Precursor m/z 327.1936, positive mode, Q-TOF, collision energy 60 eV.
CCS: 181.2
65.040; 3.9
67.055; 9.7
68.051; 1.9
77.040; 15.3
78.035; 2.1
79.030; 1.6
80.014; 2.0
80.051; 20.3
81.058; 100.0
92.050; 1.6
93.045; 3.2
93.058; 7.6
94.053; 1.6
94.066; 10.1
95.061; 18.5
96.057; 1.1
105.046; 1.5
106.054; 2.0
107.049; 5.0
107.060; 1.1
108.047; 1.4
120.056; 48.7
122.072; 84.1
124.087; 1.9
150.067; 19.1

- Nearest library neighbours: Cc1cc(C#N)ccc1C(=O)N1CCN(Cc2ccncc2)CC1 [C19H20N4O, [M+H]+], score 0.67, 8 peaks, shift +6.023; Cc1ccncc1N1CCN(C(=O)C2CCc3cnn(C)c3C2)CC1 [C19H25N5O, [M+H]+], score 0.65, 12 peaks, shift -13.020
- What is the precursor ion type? [M+H]+
- Formula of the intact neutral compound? C17H22N6O
- Ring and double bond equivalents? 10
- Compound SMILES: CC(C)Cn1nnc2c1CC(c1nc(-c3ccn(C)c3)no1)CC2
